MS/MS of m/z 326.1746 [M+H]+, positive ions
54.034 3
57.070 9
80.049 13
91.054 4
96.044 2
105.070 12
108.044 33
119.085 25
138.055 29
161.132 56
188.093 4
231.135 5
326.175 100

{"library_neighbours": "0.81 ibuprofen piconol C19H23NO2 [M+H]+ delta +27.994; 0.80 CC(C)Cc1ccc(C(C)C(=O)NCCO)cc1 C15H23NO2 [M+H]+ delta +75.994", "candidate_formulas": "C20H23NO3 (-1.4 ppm), C15H23F4NO2 (+2.6 ppm), C13H20FN7O2 (+3.3 ppm); 17 CHNOPSFCl formulas within 5 ppm", "formula": "C20H23NO3", "groups": "amide; benzene ring", "name": "N-(1,3-benzodioxol-5-yl)-2-(4-isobutylphenyl)propanamide", "smiles": "CC(C)Cc1ccc(C(C)C(=O)Nc2ccc3c(c2)OCO3)cc1", "instrument": "Orbitrap ID-X", "collision_energy": "merged NCE 20/45/60"}
